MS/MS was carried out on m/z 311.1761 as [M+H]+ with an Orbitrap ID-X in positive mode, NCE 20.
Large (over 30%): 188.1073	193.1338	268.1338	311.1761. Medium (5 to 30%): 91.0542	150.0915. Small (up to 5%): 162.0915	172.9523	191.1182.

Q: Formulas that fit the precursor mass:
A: C13H28Cl2N4 (-0.9 ppm), C19H22N2O2 (+2.2 ppm), C9H23FN8OS (-3.7 ppm); 13 CHNOPSFCl formulas within 5 ppm
Q: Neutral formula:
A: C19H22N2O2
Q: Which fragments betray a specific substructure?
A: 91.0542 = benzyl/tropylium
Q: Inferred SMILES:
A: COc1ccccc1N1CCN(C(=O)Cc2ccccc2)CC1
Q: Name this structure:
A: PTGR2-IN-1
